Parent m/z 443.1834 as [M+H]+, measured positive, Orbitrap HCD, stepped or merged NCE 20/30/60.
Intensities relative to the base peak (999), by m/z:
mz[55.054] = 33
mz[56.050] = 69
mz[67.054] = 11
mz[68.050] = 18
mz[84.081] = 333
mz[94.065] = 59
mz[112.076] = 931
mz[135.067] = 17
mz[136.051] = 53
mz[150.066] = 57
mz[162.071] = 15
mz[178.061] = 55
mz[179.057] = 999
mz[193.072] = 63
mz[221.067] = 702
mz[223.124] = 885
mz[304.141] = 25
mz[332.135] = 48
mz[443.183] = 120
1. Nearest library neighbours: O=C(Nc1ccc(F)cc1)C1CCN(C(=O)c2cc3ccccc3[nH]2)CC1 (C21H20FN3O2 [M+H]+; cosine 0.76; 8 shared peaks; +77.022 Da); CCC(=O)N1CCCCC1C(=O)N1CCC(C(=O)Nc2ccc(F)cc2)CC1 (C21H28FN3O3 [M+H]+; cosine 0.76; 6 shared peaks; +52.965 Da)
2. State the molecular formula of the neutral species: C21H23FN6O4
3. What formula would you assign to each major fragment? 223.124 C12H16FN2O+, 221.067 C9H9N4O3+, 193.072 C8H9N4O2+, 179.057 C7H7N4O2+, 112.076 C6H10NO+, 94.065 C6H8N+, 84.081 C5H10N+, 56.050 C3H6N+
4. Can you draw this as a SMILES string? Cn1c(=O)[nH]c(=O)c2[nH]c(CCC(=O)N3CCC(C(=O)Nc4cccc(F)c4)CC3)nc21
